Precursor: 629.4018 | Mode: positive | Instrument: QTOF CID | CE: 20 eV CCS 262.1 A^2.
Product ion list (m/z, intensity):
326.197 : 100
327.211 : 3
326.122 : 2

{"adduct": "[2M+Na]+", "neutral_mass": "303.2059", "formula": "C16H25N5O"}
